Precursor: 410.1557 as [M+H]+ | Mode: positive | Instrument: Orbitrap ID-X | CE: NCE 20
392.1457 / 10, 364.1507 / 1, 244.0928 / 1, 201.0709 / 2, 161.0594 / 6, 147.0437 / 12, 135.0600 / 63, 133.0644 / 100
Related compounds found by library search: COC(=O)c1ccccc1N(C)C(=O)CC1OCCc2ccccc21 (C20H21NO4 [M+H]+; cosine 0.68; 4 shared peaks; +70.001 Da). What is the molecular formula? C24H21F2NO3. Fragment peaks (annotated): 392.1457 C24H20F2NO2+, 161.0594 C10H9O2+, 147.0437 C9H7O2+, 135.0600 C9H8F+, 133.0644 C9H9O+. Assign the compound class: Beta lactams. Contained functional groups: lactam, phenol, alcohol, benzene ring, aryl fluoride. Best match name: Ezetimibe. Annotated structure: O=C1C(CCC(O)c2ccc(F)cc2)C(c2ccc(O)cc2)N1c1ccc(F)cc1.
